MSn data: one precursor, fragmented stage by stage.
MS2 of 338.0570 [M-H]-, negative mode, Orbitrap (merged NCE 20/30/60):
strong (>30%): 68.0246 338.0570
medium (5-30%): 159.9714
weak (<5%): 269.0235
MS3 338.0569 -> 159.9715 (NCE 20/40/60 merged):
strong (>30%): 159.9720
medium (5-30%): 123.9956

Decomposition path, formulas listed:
C14H14Cl2N5O- -(C8H10N4O)-> C6H4Cl2N-
1. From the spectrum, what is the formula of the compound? C14H15Cl2N5O
2. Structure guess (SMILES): O=C(CN1CCC(n2ccnn2)C1)Nc1ccc(Cl)cc1Cl
